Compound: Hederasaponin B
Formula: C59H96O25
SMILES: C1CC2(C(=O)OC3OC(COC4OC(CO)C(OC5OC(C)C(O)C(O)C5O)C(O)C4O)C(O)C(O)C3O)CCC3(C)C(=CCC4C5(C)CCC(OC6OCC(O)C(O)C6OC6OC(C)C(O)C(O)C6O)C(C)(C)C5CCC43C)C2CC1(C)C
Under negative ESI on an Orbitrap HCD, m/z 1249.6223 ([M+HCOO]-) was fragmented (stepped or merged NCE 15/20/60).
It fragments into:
469.155 -> 100 = C18H29O14- | 101.024 -> 94 = C4H5O3- | 161.045 -> 63 = C6H9O5- | 73.029 -> 44 = C3H5O2- | 71.013 -> 41 = C3H3O2- | 85.029 -> 33 = C4H5O2- | 247.081 -> 33 = C10H15O7- | 131.034 -> 28 = C5H7O4-
